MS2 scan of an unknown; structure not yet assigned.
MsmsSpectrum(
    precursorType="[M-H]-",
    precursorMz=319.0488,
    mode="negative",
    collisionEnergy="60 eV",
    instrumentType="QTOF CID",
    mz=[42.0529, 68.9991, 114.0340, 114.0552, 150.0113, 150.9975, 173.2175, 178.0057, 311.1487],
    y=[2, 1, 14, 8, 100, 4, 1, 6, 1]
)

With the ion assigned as [M-H]-, the free molecule has mass 319.0488 + 1.0073 = 320.0561.
Candidates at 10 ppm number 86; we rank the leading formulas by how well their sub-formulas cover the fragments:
C15H13ClN2O4 -1.0 ppm, 97%
C10H14Cl2N6O2 +1.7 ppm, 97%
C11H11F3N4O2S +1.9 ppm, 97%
C10H10F2N4O6 -2.4 ppm, 97%
Coverage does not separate C15H13ClN2O4 from C10H14Cl2N6O2; the formula is C15H13ClN2O4 (-1.0 ppm, RDBE 10).
Working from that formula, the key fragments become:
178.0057 C9H5ClNO-, loss of C6H7NO3
150.0113 C8H5ClN-, loss of C7H7NO4
114.0552 C5H8NO2-, loss of C10H4ClNO2
114.0340 C8H4N-, loss of C7H8ClNO4
Possible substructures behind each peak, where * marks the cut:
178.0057 *c1ncoc1-c1ccccc1Cl
114.0552 *N1CCC(C(=O)O)C1
With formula C15H13ClN2O4, the structure that explains the spectrum is n1coc(-c2ccccc2Cl)c1C(=O)N1CCC(C(=O)O)C1.
